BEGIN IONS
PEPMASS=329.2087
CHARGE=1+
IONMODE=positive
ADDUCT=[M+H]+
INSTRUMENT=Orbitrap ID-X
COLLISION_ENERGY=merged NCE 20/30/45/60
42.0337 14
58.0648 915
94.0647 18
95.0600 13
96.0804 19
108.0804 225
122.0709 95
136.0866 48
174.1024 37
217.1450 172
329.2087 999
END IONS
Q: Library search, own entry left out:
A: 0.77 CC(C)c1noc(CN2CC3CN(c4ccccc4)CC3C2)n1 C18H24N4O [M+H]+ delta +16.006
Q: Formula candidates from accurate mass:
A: C17H24N6O (+0.8 ppm), C14H25FN6O2 (-2.7 ppm), C12H24F4N6 (+4.8 ppm); 13 CHNOPSFCl formulas within 5 ppm
Q: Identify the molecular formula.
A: C17H24N6O
Q: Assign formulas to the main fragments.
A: 217.1450 C12H17N4+; 136.0866 C7H10N3+; 122.0709 C6H8N3+; 108.0804 C7H10N+; 58.0648 C3H8N+
Q: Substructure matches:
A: tertiary amine; pyrrolidine
Q: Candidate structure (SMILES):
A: Cc1ccc(N2CC3CN(Cc4nc(C(C)C)no4)CC3C2)nn1
